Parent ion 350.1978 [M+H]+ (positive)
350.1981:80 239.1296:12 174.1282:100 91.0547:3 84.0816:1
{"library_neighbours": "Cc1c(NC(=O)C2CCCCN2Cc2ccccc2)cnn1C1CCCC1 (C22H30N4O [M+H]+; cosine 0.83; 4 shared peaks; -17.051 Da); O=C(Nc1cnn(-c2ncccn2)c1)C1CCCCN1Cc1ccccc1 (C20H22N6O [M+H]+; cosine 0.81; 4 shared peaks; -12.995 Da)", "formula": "C20H23N5O", "fragments": "174.1282 C12H16N+; 91.0547 C7H7+", "smiles": "O=C(NCc1nc2cccnc2[nH]1)C1CCCCN1Cc1ccccc1", "instrument": "Bruker timsTOF Pro 2", "collision_energy": "20 eV", "ccs": "181.8"}
